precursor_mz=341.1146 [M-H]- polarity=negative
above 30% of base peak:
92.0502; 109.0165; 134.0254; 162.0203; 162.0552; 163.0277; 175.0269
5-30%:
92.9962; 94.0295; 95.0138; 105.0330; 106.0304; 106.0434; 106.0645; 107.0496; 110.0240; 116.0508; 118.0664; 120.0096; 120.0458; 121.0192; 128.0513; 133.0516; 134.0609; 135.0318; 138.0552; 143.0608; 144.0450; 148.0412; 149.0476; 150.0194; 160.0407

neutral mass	342.1216
formula	C18H18N2O5
fragments	175.0269 C9H5NO3-; 163.0277 C8H5NO3-; 162.0552 C9H8NO2-; 162.0203 C8H4NO3-; 134.0254 C7H4NO2-; 118.0664 C8H8N-; 109.0165 C5H3NO2-; 92.0502 C6H6N-
smiles	CCN(C(=O)c1ccc(C(=O)O)o1)C1CCN(c2ccccc2)C1=O
instrument	Bruker timsTOF Pro 2
collision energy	60 eV
ccs	192.7
